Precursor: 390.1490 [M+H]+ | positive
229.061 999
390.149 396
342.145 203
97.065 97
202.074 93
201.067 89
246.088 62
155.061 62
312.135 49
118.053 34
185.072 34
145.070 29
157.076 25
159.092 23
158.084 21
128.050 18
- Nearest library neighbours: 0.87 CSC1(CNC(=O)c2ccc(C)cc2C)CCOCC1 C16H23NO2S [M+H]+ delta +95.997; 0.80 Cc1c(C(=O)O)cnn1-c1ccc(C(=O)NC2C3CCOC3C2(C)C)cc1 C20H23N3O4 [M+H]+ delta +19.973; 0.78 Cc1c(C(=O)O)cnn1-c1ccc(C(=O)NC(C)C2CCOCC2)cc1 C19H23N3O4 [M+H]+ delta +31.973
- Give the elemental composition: C19H23N3O4S
- The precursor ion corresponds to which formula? C19H24N3O4S+
- What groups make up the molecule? carboxylic acid, amide, thioether, benzene ring, pyrazole
- Structure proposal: CSC1(CNC(=O)c2ccc(-n3ncc(C(=O)O)c3C)cc2)CCOCC1
- Which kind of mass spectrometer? Bruker timsTOF Pro 2
- Energy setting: 20/40/60 eV combined
- Collision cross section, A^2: 207.8
